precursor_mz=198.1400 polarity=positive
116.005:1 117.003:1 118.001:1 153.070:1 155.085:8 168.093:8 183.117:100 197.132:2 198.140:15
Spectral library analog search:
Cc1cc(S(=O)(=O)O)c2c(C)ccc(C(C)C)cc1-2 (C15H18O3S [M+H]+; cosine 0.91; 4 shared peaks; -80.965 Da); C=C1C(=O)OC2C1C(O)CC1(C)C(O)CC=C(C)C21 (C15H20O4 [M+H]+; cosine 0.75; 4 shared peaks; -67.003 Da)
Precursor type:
[M]+
What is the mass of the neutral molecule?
198.1409
Formulas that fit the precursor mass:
C5H16F2N6 (+0.5 ppm), C15H18 (-1.5 ppm)
What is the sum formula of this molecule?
C15H18
Which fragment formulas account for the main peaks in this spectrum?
183.117 C14H15+; 168.093 C13H12+; 155.085 C12H11+
Structural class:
Sesquiterpenoids
Known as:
guaiazulene
What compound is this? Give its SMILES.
Cc1ccc(C(C)C)cc2c(C)ccc1-2
Which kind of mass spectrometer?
Orbitrap ID-X
Which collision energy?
NCE 30%
